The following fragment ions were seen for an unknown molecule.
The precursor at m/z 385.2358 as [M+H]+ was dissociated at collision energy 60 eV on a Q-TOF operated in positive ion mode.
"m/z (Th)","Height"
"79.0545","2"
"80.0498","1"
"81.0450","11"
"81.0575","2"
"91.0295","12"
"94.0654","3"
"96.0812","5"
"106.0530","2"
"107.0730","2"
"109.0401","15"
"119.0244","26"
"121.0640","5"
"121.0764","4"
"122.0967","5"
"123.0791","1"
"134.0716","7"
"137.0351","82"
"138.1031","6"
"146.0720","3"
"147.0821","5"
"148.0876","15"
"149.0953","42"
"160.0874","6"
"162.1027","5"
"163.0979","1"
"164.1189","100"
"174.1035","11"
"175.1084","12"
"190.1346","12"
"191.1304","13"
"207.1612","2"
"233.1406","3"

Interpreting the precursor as [M+H]+ gives M = 385.2358 - 1.0073, i.e. 384.2285 Da.
Considering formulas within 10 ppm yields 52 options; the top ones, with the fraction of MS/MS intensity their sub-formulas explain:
C17H29FN6O3 0.0 ppm, 100%
C18H33N4O3P -1.3 ppm, 100%
C20H28N6O2 +3.0 ppm, 100%
C15H29ClN10 +5.2 ppm, 97%
C17H32N6O2S -5.8 ppm, 100%
While C20H28N6O2 and C17H29FN6O3 explain an equal share of the peaks, the assignment goes to C20H28N6O2 (+3.0 ppm, RDBE 10).
Given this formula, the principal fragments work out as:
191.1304 C10H15N4+, loss of C10H14N2O2
190.1346 C11H16N3+, loss of C9H13N3O2
164.1189 C9H14N3+, loss of C11H15N3O2
148.0876 C8H10N3+, loss of C12H19N3O2
137.0351 C6H5N2O2+, loss of C14H24N4
119.0244 C6H3N2O+, loss of C14H26N4O
109.0401 C5H5N2O+, loss of C15H24N4O
Structural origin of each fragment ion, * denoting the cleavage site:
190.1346 *CCN(CC*)c1nccc(C(C)C)n1
137.0351 *Oc1ncccc1NC(*)=O
119.0244 *C(=O)Nc1cccnc1*
109.0401 *Nc1cccnc1O*
We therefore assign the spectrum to N1(C(=O)Nc2cccnc2OC(C)C)CCN(c2nccc(C(C)C)n2)CC1, a compound of formula C20H28N6O2.
